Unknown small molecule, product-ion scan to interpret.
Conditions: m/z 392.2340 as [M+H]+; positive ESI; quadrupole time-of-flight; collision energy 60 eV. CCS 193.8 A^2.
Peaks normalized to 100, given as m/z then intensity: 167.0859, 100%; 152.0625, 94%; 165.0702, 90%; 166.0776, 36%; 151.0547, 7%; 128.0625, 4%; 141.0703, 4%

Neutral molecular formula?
C24H29N3O2
Resolved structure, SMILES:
OC(COC(c1ccccc1)c1ccccc1)CN1CCC(c2ccn[nH]2)CC1
Q: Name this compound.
1-(diphenylmethoxy)-3-[4-(1H-pyrazol-5-yl)piperidin-1-yl]propan-2-ol
